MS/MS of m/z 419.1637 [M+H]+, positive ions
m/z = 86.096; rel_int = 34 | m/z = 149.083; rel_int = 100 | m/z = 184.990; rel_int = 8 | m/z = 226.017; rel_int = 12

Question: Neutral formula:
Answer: C21H26N2O5S
Question: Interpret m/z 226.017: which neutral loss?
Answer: C12H19NO
Question: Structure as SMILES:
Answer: COc1ccccc1C(CNS(=O)(=O)c1ccc2c(c1)OCO2)N1CCCCC1
Question: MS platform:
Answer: Orbitrap ID-X
Question: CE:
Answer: NCE 30%
